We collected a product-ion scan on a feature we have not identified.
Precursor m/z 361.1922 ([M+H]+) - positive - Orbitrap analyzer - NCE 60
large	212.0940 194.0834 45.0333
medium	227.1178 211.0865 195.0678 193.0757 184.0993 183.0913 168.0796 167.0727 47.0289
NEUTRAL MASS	360.1849
PRECURSOR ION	C20H26FN2O3+
FRAGMENTS	212.0940 C13H12N2O+; 211.0865 C13H11N2O+; 194.0834 C13H10N2+; 184.0993 C12H12N2+; 183.0913 C12H11N2+; 167.0727 C12H9N+; 47.0289 C2H4F+; 45.0333 C2H5O+
FORMULA	C20H25FN2O3
RDBE	9
CLASS	Benzenoids > Benzene and substituted derivatives > Styrenes
GROUPS	aniline nitrogen; benzene ring; pyridine
SMILES	CNc1ccc(C=Cc2ccc(OCCOCCOCCF)nc2)cc1
NAME	Flobetapir
